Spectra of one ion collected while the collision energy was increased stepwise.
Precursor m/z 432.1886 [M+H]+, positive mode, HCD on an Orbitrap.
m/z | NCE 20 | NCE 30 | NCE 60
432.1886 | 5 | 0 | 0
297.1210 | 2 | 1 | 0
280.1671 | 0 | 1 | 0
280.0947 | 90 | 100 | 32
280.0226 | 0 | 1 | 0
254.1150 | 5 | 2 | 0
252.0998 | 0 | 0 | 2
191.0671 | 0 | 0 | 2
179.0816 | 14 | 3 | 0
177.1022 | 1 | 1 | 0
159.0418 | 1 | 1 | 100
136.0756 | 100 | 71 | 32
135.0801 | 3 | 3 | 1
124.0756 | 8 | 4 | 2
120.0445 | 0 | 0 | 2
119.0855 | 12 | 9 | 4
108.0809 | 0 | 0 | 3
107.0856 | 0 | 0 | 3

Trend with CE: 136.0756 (C8H10NO+) dominant early, 159.0418 (C8H6F3+) dominant late.
fragments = 280.0947 C15H13F3NO+; 179.0816 C9H11N2O2+; 159.0418 C8H6F3+; 136.0756 C8H10NO+
formula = C23H24F3N3O2
smiles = O=C(NCc1c(C)cc(C)[nH]c1=O)c1c(C)cn(Cc2ccc(C(F)(F)F)cc2)c1C
name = DM-01
